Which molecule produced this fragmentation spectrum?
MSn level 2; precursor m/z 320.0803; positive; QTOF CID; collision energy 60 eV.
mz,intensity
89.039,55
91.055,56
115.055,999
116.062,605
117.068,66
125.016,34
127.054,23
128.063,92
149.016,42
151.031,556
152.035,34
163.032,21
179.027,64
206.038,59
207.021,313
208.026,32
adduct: [M+H]+
formula: C15H14ClN3O3
smiles: c1(NC(=O)c2oc3cc(C)c(Cl)cc3c2C)nonc1CC
